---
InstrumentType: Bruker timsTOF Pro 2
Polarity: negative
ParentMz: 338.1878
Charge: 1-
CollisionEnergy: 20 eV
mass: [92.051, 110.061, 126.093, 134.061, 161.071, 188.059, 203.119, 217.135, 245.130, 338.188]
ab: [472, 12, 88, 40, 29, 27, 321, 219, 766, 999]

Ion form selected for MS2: [M-H]-. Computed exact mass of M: 339.1947. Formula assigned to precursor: C20H24N3O2-. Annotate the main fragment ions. 245.130 C14H17N2O2-, 217.135 C13H17N2O-, 203.119 C12H15N2O-, 126.093 C7H12NO-, 92.051 C6H6N-. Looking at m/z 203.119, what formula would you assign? C12H15N2O-. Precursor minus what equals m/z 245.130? C6H7N. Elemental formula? C20H25N3O2. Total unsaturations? 10. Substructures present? amide, tertiary amine, benzene ring. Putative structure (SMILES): CC(C)CN(CC(=O)Nc1ccccc1)CC(=O)Nc1ccccc1.
